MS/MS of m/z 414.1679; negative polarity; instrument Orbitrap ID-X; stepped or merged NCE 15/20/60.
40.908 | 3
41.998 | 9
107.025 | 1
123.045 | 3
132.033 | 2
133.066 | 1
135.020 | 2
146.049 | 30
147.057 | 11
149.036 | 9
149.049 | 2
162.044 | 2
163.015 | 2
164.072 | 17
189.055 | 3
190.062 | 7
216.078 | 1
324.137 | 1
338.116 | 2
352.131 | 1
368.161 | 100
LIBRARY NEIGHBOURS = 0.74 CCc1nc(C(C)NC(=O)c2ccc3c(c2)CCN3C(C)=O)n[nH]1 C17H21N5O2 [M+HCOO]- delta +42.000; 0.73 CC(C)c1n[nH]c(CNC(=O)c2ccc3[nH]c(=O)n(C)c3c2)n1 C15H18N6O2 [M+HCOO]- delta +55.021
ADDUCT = [M+HCOO]-
CANDIDATE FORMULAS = C20H23N3O4 (+2.3 ppm), C10H24FN9O3S (-2.7 ppm), C17H27ClF3NO2 (+3.9 ppm); 31 CHNOPSFCl formulas within 5 ppm
FORMULA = C20H23N3O4
NEUTRAL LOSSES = CH2O2 (formic acid from the adduct) to 368.161
NAME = N-[1-(4,5-dimethoxy-2-methylphenyl)ethyl]-3-methyl-2-oxo-2,3-dihydro-1H-1,3-benzodiazole-5-carboxamide
SMILES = COc1cc(C)c(C(C)NC(=O)c2ccc3[nH]c(=O)n(C)c3c2)cc1OC
